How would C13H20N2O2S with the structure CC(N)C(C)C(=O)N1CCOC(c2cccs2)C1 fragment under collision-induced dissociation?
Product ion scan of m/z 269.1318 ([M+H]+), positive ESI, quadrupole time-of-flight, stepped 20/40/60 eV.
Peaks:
Product m/z = 97.011 125.030 170.064 196.044 208.080 226.090 252.106 269.132
Height = 18 12 74 15 23 100 26 28
assignment = [C5H5S+] [C6H7NS+] [C8H12NOS+] [C9H10NO2S+] [C11H14NOS+] [C11H16NO2S+] [C13H18NO2S+] [C13H21N2O2S+]
CCS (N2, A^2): 164.0
